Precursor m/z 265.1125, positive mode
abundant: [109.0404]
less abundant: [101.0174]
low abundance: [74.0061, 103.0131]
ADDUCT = [M+H]+
NEUTRAL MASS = 264.1045
FORMULA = C12H16N4OS
PRECURSOR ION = C12H17N4OS+
SMILES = c1csc(NC(=O)c2cc(C)n(C(C)(C)C)n2)n1
INSTRUMENT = Bruker timsTOF Pro 2
COLLISION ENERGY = 60 eV
CCS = 161.4
